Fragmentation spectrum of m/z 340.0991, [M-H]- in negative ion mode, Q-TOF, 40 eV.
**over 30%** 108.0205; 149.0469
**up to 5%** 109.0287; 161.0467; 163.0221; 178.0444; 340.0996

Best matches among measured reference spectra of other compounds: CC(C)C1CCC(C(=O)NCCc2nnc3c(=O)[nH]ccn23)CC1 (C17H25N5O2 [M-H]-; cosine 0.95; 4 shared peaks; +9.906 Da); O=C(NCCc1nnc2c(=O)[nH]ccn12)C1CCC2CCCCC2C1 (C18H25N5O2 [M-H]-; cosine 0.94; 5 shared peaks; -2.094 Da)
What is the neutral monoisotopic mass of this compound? 341.1059
Chemical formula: C15H15N7OS
Neutral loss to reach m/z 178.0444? C7H6N4O
How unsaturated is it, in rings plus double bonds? 12
Notes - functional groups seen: thiophene; pyrimidine
Structural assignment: CCc1cc2c(NCCc3nnc4c(=O)[nH]ccn34)ncnc2s1
